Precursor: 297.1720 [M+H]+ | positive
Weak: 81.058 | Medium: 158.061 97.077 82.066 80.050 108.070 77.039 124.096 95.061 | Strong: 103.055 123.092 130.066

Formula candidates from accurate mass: C17H20N4O (+3.4 ppm), C13H25FO6 (+4.1 ppm), C11H22F2N4O3 (-4.3 ppm), C14H26F2O2S (+8.7 ppm); 20 CHNOPSFCl formulas within 10 ppm
Which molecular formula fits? C17H20N4O
What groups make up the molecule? amide, benzene ring, indole, pyrazole
SMILES: Cc1ccc2cc(C(=O)NC(C)c3cnn(C)c3C)[nH]c2c1
Instrument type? Bruker timsTOF Pro 2
CE: 60 eV
Collision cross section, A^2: 181.4
